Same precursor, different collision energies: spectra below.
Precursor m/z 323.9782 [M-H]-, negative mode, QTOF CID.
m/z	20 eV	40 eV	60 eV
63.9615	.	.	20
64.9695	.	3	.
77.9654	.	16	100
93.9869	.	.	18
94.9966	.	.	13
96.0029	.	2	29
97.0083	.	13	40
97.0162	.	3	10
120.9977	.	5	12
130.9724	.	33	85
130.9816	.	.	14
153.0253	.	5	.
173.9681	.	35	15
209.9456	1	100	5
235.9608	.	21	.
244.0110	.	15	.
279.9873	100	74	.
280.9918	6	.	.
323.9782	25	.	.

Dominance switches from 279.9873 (C9H11ClNO3S2-) to 77.9654 (NO2S-) across the collision energy range.
Give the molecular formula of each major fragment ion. 279.9873 C9H11ClNO3S2-, 244.0110 C9H10NO3S2-, 235.9608 C7H7ClNO2S2-, 209.9456 C5H5ClNO2S2-, 173.9681 C5H4NO2S2-, 130.9816 C4H3O3S-, 130.9724 C5H4ClS-, 120.9977 C3H5O3S-. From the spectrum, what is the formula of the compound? C10H12ClNO5S2. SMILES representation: Cc1cc(S(=O)(=O)N2CCOC(C(=O)O)C2)sc1Cl.
